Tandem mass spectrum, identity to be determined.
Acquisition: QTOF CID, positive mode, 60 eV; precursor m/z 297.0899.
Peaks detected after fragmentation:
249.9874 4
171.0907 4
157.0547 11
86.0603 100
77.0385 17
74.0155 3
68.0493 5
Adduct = [M+H-NH3]+
Formula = C13H19N3O4S
Smiles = NC(=O)CCCNC(=O)NCCS(=O)(=O)c1ccccc1
Name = 4-({[2-(benzenesulfonyl)ethyl]carbamoyl}amino)butanamide
